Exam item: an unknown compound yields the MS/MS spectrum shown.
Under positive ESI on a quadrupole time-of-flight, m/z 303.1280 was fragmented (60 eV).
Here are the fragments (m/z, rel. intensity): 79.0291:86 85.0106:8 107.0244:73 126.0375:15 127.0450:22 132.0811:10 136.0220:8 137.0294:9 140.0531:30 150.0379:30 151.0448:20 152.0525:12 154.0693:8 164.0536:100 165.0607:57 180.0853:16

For [M+H]+ the neutral molecule weighs 303.1280 - 1.0073 = 302.1207.
40 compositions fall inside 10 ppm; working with C15H18N4OS (+2.0 ppm; RDBE 9).
With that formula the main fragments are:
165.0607 C9H11NS+, loss of C6H8N3O
164.0536 C9H10NS+, loss of C6H9N3O
140.0531 C7H10NS+, loss of C8H9N3O
107.0244 C5H3N2O+, loss of C10H16N2S
79.0291 C4H3N2+, loss of C11H16N2OS
Structure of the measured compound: 5-[3-(4-ethyl-1,3-thiazol-2-yl)piperidine-1-carbonyl]pyrimidine, C15H18N4OS, CCc1csc(C2CCCN(C(=O)c3cncnc3)C2)n1.
